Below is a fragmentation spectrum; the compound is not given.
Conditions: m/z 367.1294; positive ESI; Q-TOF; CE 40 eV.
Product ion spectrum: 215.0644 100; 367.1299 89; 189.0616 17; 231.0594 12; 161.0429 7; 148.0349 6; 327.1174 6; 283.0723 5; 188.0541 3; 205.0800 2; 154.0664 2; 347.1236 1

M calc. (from [M+H]+): 367.1294 - 1.0073 = 366.1221 Da
121 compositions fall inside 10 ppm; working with C18H20F2N2O2S (+2.1 ppm; RDBE 9).
Peak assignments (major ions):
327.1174 C18H19N2O2S+, loss of F2H2
283.0723 C13H13F2N2OS+, loss of C5H8O
Portions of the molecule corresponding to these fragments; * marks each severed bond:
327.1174 *C(*)(C(=O)NCc1ccc(-c2scnc2C)cc1)C1(O)CCCC1
283.0723 *C(F)(F)C(=O)NCc1ccc(-c2scnc2C)cc1
Candidate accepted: Cc1ncsc1-c1ccc(CNC(=O)C(F)(F)C2(O)CCCC2)cc1, C18H20F2N2O2S.
